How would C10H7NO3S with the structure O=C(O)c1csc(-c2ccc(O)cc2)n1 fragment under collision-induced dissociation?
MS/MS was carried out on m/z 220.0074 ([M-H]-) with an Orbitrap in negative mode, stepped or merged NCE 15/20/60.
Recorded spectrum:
Peak m/z, norm. int.
81.9752, 21
90.0344, 70
118.0295, 999
135.9982, 22
142.0292, 26
176.0172, 341
220.0071, 37
